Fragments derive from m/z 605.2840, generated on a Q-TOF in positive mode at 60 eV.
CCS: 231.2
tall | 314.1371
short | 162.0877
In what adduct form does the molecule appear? [2M+Na]+. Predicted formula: C16H21NO4. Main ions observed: 314.1371 C16H21NNaO4+. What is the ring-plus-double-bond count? 7. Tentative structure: C1CC(CC(=O)O)CCCN1C(=O)COc1ccccc1. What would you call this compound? 2-[1-(2-phenoxyacetyl)azepan-4-yl]acetic acid.
